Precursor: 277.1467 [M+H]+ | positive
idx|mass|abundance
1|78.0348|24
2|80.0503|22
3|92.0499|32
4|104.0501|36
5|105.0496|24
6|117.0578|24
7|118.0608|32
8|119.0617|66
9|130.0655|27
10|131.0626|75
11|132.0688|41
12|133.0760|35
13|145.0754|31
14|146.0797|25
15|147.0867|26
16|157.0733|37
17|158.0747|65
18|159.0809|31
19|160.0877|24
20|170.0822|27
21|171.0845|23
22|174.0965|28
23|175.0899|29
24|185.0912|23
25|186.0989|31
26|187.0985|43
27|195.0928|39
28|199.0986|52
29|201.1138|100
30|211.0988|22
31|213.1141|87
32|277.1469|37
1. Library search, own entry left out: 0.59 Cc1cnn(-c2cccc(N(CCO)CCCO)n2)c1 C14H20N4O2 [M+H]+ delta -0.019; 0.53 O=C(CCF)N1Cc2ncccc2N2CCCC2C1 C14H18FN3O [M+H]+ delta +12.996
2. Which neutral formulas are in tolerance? C16H21ClN2 (+0.4 ppm), C13H24O4S (-0.4 ppm), C14H17FN4O (+2.8 ppm), C13H22ClFN2O (-3.8 ppm); 17 CHNOPSFCl formulas within 10 ppm
3. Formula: C14H17FN4O
4. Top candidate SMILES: c1ccc(-n2cc(C)cn2)nc1N1CCOC(CF)C1
5. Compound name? 2-(fluoromethyl)-4-[6-(4-methyl-1H-pyrazol-1-yl)pyridin-2-yl]morpholine
6. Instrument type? Bruker timsTOF Pro 2
7. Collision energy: 40 eV
8. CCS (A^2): 161.1
